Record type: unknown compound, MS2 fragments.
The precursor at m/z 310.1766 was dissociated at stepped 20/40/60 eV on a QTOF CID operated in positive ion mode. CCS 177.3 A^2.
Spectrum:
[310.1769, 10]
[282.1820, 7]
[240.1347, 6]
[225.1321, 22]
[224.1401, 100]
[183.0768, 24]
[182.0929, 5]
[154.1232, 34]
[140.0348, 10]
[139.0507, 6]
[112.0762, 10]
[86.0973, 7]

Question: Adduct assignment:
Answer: [M+H]+
Question: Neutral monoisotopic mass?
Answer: 309.1689
Question: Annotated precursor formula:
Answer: C15H24N3O4+
Question: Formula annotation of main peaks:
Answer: 224.1401 C11H18N3O2+; 183.0768 C8H11N2O3+; 154.1232 C9H16NO+; 140.0348 C6H6NO3+; 112.0762 C6H10NO+
Question: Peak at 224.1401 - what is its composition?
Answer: C11H18N3O2+
Question: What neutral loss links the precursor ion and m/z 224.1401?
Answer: C4H6O2
Question: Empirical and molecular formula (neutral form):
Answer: C15H23N3O4
Question: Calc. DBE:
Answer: 6
Question: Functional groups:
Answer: amide; lactam; methoxy; piperazine
Question: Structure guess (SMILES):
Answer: CCCN1CCN(C(=O)c2cc(COC)on2)C(C)(C)C1=O
